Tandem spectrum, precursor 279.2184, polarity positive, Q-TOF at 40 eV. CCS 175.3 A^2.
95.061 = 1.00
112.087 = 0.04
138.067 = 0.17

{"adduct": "[M+H]+", "formula": "C15H26N4O", "fragments": "138.067 C6H8N3O+, 112.087 C5H10N3+, 95.061 C5H7N2+", "name": "3-[(1-methyl-1H-imidazol-2-yl)methyl]-1-(2,4,4-trimethylcyclohexyl)urea", "smiles": "N(C(=O)NCc1nccn1C)C1CCC(C)(C)CC1C"}
